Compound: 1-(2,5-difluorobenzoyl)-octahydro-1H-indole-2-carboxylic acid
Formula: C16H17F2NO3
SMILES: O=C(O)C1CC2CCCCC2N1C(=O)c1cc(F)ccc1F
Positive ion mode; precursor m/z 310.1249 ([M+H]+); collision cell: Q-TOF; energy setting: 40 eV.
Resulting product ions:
m/e: 79.055,107.086,113.020,141.015,158.041
height: 2.8,3.0,8.2,100.0,5.4
ann: C6H7+,-,C6H3F2+,C7H3F2O+,C7H6F2NO+
